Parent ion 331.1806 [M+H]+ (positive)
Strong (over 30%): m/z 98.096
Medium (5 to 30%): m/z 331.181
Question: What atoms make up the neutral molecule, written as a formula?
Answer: C22H22N2O
Question: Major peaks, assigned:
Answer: 98.096 C6H12N+
Question: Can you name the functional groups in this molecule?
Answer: tertiary amine; nitrile; benzene ring; pyrrolidine; furan
Question: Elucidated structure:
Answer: CC1CCCN1CCc1cc2cc(-c3ccc(C#N)cc3)ccc2o1
Question: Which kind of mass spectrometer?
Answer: Orbitrap ID-X
Question: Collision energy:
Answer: NCE 20
